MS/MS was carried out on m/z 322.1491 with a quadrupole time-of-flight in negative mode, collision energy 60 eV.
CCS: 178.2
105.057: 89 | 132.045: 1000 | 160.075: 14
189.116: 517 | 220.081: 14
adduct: [M-H]-
formula: C17H25NO3S
fragments: 189.116 C12H15NO-, 132.045 C8H6NO-
rdbe: 6
smiles: c1(NC(=O)C(C)(C)C)cccc(CS(=O)C2CCOCC2)c1
